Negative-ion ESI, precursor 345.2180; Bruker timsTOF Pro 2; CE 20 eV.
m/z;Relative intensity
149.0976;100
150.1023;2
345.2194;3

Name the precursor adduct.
[M-H]-
neutral_monoisotopic_mass:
346.2256
Formula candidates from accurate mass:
C20H30N2O3 (-1.1 ppm), C16H26N8O (+6.7 ppm), C16H34N4S2 (+8.1 ppm); 18 CHNOPSFCl formulas within 10 ppm
Provide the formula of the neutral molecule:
C20H30N2O3
Connectivity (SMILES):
Cc1ccc(C(C)C)c(OC(C)C(=O)N2CCC(C)CC2C(N)=O)c1
Common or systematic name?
4-methyl-1-{2-[5-methyl-2-(propan-2-yl)phenoxy]propanoyl}piperidine-2-carboxamide
